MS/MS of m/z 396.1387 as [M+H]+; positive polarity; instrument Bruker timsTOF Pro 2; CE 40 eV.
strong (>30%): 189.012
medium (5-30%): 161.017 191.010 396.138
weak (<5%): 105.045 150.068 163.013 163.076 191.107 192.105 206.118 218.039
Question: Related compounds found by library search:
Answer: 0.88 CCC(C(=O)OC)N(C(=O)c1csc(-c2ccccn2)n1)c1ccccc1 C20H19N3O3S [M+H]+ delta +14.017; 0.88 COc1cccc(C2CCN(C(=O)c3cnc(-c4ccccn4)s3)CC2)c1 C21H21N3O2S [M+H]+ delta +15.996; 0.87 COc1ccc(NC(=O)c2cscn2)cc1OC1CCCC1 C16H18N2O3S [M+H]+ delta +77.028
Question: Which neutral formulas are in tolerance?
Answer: C21H21N3O3S (+2.7 ppm), C17H21N3O8 (-3.6 ppm), C23H22ClNO3 (+6.6 ppm), C13H20ClF2N7O3 (+7.6 ppm), C12H22ClF4N5O3 (-8.4 ppm); 139 CHNOPSFCl formulas within 10 ppm
Question: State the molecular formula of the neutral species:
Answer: C21H21N3O3S
Question: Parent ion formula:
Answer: C21H22N3O3S+
Question: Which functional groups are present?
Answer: amide, methoxy, benzene ring, pyridine, pyrrolidine, thiazole
Question: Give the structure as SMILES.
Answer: COc1cc(OC)cc(C2CCN(C(=O)c3cnc(-c4ccccn4)s3)C2)c1
